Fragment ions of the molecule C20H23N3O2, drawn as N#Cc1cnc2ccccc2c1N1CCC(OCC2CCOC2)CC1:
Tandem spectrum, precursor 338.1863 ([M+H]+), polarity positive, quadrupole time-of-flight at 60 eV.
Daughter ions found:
220.088 (0.027) [C14H10N3+]
219.092 (0.031) [C15H11N2+]
195.084 (0.022)
194.073 (0.037) [C12H8N3+]
182.072 (1.000) [C11H8N3+]
181.064 (0.872)
180.056 (0.043) [C11H6N3+]
170.072 (0.039) [C10H8N3+]
169.077 (0.028) [C11H9N2+]
168.069 (0.025) [C11H8N2+]
155.061 (0.135) [C10H7N2+]
154.053 (0.105) [C10H6N2+]
142.053 (0.021) [C9H6N2+]
128.049 (0.048) [C9H6N+]
